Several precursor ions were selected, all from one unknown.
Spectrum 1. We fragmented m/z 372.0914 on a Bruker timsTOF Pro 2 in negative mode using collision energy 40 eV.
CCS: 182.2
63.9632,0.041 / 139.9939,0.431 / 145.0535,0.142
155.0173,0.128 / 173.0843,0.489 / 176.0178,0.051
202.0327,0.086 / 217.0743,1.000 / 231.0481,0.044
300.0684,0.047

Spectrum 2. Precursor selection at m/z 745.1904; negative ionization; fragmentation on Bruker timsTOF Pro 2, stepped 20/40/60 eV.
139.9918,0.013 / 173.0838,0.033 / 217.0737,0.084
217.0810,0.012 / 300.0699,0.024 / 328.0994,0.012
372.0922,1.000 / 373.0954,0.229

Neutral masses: 373.0987 from 372.0914 as [M-H]-; 373.0988 from 745.1904 as [2M-H]-.
Question: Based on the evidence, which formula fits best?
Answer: C19H19NO5S
Question: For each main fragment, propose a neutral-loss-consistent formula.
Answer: from the [M-H]- precursor, 217.0743 C12H11NO3-, 202.0327 C11H8NOS-, 155.0173 C7H7O2S-, 145.0535 C9H7NO-, 139.9939 C6H4O2S-
Question: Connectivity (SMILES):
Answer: O=C(NC1CC(C(=O)O)C1)c1cccc(S(=O)(=O)Cc2ccccc2)c1
Question: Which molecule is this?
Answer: (1s,3s)-3-(3-phenylmethanesulfonylbenzamido)cyclobutane-1-carboxylic acid
